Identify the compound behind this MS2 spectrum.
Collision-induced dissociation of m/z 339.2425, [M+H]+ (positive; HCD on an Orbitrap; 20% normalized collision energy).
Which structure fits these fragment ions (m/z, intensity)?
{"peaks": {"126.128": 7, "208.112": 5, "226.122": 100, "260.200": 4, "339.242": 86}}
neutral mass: 338.2358
formula: C22H30N2O
rdbe: 9
groups: alcohol, tertiary amine, benzene ring, pyridine, piperidine
smiles: c1ccccc1C(O)(CCCN1C(C)CCCC1C)c1ccccn1
name: Pirmenol
